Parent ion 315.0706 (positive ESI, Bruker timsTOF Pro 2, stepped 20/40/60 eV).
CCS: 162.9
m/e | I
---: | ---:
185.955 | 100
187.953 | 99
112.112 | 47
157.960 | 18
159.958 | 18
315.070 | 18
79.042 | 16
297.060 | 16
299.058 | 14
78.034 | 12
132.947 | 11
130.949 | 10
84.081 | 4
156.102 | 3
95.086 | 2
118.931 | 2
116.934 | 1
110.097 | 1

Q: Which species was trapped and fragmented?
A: [M+H]+
Q: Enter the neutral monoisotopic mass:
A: 314.0630
Q: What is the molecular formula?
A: C13H19BrN2O2
Q: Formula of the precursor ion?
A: C13H20BrN2O2+
Q: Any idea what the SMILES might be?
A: c1(C(=O)N2CCCCC2C(C)O)cc(Br)cn1C
